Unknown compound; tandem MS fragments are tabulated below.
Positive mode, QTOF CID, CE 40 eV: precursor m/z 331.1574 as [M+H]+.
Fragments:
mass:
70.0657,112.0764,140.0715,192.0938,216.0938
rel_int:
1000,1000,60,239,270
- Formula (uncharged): C17H19FN4O2
- What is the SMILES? CC(=O)N1CCCC1C(=O)Nc1cc(C)n(-c2cccc(F)c2)n1
